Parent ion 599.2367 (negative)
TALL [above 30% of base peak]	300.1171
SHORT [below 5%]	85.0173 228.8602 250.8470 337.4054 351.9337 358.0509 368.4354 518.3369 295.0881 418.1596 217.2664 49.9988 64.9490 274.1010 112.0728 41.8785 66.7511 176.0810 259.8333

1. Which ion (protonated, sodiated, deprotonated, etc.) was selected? [2M-H]-
2. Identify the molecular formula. C15H16N4O3
3. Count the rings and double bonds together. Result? 10
4. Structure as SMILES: CC(C)C(=O)Nc1ccc(NC(=O)c2ccc(=O)[nH]n2)cc1
5. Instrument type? Bruker timsTOF Pro 2
6. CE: 20 eV
7. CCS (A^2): 240.7
